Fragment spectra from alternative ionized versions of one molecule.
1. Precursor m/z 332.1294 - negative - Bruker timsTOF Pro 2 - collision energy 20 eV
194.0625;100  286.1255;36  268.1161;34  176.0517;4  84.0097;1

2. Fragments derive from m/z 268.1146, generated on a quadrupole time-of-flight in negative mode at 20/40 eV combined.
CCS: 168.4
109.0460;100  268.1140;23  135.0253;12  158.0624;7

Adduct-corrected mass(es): 287.1312 from 332.1294 as [M+HCOO]-, 287.1324 from 268.1146 as [M-H-H2O]-.
Q: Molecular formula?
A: C17H18FNO2
Q: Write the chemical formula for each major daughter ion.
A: from the [M-H-H2O]- precursor, 158.0624 C10H8NO-; 135.0253 C8H4FO-; 109.0460 C7H6F-
Q: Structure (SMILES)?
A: O=C(Cc1ccc(F)cc1)NCC(O)Cc1ccccc1
